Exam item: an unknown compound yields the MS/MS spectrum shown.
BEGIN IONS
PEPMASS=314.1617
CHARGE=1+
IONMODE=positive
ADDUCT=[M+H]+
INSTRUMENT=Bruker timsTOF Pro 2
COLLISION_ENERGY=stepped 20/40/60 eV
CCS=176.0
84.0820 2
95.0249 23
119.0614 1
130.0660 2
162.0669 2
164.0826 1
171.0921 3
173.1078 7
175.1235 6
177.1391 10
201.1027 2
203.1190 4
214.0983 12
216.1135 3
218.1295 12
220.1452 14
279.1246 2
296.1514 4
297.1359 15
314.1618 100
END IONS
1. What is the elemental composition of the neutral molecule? C16H19N5O2
2. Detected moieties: amide; aniline nitrogen; benzene ring; piperidine; pyrazole
3. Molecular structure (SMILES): NC(=O)c1ccc(N2CCCCC2)c(NC(=O)c2cc[nH]n2)c1
